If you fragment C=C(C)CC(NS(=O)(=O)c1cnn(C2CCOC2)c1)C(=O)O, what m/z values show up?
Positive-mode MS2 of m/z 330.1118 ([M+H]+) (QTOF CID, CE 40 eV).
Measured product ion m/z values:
above 30% of base peak: 130.9914 [C3H3N2O2S+],201.0333 [C7H9N2O3S+]
5-30%: 95.0497 [C6H7O+],148.0171 [C3H6N3O2S+],218.0604 [C7H12N3O3S+]
below 5%: 71.0491 [C4H7O+],84.0812 [C5H10N+],113.0598 [C6H9O2+]
